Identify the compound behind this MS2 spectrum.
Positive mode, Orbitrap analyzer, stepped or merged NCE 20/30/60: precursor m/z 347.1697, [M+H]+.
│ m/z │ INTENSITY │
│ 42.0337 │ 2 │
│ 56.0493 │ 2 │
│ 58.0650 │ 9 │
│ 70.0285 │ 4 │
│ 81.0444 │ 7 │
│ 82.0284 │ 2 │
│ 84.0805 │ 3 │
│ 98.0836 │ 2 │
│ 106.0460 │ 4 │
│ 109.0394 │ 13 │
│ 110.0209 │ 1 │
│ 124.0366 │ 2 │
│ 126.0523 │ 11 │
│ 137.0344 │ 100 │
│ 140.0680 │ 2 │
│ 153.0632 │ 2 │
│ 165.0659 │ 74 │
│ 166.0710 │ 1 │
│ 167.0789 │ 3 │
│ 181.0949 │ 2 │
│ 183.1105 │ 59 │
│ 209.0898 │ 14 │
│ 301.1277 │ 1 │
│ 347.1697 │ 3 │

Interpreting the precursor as [M+H]+ gives M = 347.1697 - 1.0073, i.e. 346.1624 Da.
Mass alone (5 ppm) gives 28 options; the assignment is C15H21F3N4O2, error +2.2 ppm, RDBE 6.
Fragment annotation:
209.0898 C8H12F3N2O+, loss of C7H10N2O
183.1105 C7H14F3N2+, loss of C8H8N2O2
165.0659 C8H9N2O2+, loss of C7H13F3N2
137.0344 C6H5N2O2+, loss of C9H17F3N2
126.0523 C4H7F3N+, loss of C11H15N3O2
109.0394 C5H5N2O+, loss of C10H17F3N2O
58.0650 C3H8N+, loss of C12H14F3N3O2
Product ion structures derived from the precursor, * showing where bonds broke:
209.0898 *C(=O)N1CCN(CC(F)(F)F)C(C)C1
183.1105 *N1CCN(CC(F)(F)F)C(C)C1
165.0659 *C(=O)Nc1cccnc1OCC
137.0344 *Oc1ncccc1NC(*)=O
Formula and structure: C15H21F3N4O2; CCOc1ncccc1NC(=O)N1CCN(CC(F)(F)F)C(C)C1
